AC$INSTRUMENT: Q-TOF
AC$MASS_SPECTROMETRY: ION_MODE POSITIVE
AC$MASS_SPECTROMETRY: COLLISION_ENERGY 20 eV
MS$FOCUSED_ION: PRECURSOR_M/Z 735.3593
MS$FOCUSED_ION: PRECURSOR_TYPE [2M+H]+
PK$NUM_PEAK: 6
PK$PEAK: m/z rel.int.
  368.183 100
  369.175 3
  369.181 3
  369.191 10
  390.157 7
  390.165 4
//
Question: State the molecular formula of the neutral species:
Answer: C18H21N7O2
Question: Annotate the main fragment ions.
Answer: 368.183 C18H22N7O2+
Question: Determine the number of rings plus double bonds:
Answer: 12
